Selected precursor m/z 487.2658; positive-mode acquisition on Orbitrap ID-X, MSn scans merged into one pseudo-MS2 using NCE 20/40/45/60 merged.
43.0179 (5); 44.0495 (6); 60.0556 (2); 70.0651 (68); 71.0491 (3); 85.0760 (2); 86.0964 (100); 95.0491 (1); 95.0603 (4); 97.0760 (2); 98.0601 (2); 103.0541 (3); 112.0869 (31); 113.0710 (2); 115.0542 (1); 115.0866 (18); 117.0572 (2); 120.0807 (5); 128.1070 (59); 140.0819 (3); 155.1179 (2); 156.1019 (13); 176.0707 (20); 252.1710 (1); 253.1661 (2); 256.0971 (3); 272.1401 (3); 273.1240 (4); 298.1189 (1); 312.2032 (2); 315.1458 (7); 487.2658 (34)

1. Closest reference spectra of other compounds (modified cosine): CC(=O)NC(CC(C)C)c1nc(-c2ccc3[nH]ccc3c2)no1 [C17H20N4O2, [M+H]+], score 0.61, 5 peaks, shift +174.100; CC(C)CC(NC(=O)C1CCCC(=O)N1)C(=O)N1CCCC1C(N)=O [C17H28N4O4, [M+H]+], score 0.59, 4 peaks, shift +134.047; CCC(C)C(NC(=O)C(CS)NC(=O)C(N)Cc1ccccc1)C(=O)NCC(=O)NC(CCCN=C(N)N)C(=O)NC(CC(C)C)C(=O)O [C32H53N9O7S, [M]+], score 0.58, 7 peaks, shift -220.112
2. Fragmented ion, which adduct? [M+H]+
3. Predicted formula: C24H34N6O5
4. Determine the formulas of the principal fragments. 176.0707 C10H10NO2+; 128.1070 C7H14NO+; 112.0869 C5H10N3+; 86.0964 C5H12N+; 70.0651 C4H8N+
5. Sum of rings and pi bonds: 11
6. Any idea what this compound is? Ac-Leu-Arg-AMC
7. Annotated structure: c12cc(NC(=O)C(CCCN=C(N)N)NC(=O)C(CC(C)C)NC(C)=O)ccc1c(C)cc(=O)o2
